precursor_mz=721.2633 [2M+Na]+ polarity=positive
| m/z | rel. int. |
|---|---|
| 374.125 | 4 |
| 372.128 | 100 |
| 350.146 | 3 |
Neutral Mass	349.1373
Formula	C16H20FN5OS
Instrument	Bruker timsTOF Pro 2
Collision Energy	20 eV
Ccs	247.4
